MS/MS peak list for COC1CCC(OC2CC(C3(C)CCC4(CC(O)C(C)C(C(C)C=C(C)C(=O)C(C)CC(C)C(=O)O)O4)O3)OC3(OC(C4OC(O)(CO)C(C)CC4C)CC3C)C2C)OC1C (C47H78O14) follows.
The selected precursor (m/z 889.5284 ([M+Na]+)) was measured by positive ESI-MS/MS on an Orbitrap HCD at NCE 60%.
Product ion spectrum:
* (91.0538,39) C7H7+
* (234.1229,38) C12H19NaO3+
* (259.1104,50)
* (263.1256,100) C13H20NaO4+
* (275.1624,66) C15H24NaO3+
* (286.1220,61)
* (293.1731,67) C15H26NaO4+
